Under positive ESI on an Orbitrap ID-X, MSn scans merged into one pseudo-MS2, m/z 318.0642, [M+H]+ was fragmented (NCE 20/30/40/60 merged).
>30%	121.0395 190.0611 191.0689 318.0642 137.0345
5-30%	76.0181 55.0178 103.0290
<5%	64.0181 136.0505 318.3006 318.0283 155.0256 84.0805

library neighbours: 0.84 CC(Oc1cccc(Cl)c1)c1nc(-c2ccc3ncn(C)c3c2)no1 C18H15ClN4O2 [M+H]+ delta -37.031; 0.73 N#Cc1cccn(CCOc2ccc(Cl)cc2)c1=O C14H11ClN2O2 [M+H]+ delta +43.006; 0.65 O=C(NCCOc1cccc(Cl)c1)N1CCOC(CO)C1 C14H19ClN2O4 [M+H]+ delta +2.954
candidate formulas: C15H12ClN3O3 (+0.6 ppm), C12H13ClFN3O4 (-3.0 ppm), C9H13ClN7O2P (+3.9 ppm), C10H12ClF4N3O2 (+4.8 ppm), C10H21Cl2N3S2 (+4.8 ppm); 31 CHNOPSFCl formulas within 5 ppm
formula: C15H12ClN3O3
smiles: CC(Oc1cccc(Cl)c1)c1nc(-c2ccc(=O)[nH]c2)no1
